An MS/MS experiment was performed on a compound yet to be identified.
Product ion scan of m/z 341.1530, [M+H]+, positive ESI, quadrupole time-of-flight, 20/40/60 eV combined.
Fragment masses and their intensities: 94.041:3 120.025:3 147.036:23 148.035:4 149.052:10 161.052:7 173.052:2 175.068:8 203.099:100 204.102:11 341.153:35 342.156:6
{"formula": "C17H17FN6O", "smiles": "N#Cc1ccc(N2CCCC(NC(=O)c3nccnc3N)C2)c(F)c1"}
